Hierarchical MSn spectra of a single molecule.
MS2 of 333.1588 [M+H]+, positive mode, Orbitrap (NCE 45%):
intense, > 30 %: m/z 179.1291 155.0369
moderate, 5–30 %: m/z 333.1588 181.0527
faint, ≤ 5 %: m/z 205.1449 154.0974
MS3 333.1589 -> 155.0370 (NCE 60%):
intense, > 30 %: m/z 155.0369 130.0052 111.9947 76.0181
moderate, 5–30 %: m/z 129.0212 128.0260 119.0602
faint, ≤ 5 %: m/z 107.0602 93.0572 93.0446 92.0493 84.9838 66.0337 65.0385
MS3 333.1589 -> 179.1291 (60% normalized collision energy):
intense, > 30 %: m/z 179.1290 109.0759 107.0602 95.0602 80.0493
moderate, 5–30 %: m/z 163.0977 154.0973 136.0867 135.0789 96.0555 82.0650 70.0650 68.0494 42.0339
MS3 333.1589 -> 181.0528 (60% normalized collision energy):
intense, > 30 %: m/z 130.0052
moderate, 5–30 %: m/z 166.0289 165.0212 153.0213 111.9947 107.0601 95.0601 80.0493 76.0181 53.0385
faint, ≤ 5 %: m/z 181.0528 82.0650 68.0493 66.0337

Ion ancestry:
C16H22ClN6+ -(C9H14N4)-> C7H8ClN2+
C16H22ClN6+ -(C7H7ClN2)-> C9H15N4+
C16H22ClN6+ -(C7H12N4)-> C9H10ClN2+
Assigned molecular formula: C16H21ClN6
Report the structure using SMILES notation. c1(N2CCN(c3ccc(Cl)cn3)CC2)nc(C)cc(N(C)C)n1
